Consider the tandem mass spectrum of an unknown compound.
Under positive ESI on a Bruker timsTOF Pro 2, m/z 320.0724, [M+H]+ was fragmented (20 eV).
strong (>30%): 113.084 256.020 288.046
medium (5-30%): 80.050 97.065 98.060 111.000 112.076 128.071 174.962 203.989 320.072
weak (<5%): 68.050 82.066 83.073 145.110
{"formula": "C13H18ClNO4S", "smiles": "COCC1CC(OC)CN1S(=O)(=O)c1cccc(Cl)c1"}
